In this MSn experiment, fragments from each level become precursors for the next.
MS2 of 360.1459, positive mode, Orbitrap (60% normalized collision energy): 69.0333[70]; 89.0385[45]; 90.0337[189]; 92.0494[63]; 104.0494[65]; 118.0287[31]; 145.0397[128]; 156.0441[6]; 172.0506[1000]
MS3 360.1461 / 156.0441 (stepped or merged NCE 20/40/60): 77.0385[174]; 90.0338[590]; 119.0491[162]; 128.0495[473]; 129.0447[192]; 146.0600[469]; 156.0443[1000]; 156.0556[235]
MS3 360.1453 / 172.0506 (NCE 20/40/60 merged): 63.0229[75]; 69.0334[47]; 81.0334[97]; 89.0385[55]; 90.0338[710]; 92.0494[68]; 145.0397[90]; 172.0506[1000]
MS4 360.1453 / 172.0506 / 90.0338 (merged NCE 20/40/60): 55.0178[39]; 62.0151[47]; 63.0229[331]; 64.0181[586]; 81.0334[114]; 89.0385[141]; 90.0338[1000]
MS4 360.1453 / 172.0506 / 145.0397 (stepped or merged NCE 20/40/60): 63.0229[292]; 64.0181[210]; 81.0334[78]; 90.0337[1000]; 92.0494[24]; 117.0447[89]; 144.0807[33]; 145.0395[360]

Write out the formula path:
C20H18N5O2+, minus C10H12N4O gives C10H6NO+
C20H18N5O2+, minus C11H12N2O gives C9H6N3O+, minus C3H2N2O gives C6H4N+
C20H18N5O2+, minus C11H12N2O gives C9H6N3O+, minus CHN gives C8H5N2O+
1. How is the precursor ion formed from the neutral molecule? [M+H]+
2. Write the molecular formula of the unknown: C20H17N5O2
3. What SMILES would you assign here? O=C(NCCc1coc(-c2ccccc2)n1)c1ccccc1-n1cncn1
